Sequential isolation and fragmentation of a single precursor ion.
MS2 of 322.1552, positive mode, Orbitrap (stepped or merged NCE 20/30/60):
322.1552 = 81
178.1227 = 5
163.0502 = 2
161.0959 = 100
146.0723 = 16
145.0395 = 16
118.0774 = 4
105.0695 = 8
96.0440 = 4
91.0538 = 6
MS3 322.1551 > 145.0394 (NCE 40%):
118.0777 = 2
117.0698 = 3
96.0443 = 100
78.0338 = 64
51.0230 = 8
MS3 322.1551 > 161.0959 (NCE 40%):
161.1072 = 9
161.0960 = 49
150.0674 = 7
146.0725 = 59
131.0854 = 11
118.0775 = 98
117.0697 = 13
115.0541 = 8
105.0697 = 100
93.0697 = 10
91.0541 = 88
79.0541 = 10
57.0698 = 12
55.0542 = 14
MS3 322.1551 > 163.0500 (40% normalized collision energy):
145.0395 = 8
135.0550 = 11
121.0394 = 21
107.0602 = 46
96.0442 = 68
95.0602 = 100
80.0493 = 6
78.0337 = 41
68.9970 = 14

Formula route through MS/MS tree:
C19H20N3O2+ -(C11H15NO)-> C8H5N2O+
C19H20N3O2+ -(C8H7N3O)-> C11H13O+
Question: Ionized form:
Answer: [M+H]+
Question: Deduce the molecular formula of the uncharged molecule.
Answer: C19H19N3O2
Question: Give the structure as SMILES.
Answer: CC(C)(C)c1ccc(C(=O)Nc2cc(-c3ccccn3)no2)cc1
Question: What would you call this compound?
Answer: 4-TERT-BUTYL-N-[3-(PYRIDIN-2-YL)-1,2-OXAZOL-5-YL]BENZAMIDE
